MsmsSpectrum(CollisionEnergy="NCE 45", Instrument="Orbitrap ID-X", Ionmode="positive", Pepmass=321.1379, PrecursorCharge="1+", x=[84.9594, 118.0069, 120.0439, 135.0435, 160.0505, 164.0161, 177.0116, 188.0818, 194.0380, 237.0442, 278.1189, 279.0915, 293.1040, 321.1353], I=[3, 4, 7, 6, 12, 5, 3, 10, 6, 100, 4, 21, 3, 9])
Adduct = [M+H]+
Precursor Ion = C15H21N4O2S+
Fragments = 279.0915 C12H15N4O2S+; 237.0442 C9H9N4O2S+
Neutral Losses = C3H6 (propene) to 279.0915
Formula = C15H20N4O2S
Rdbe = 8
Smiles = CCCSc1n[nH]c(=O)nc1Nc1ccccc1OC(C)C
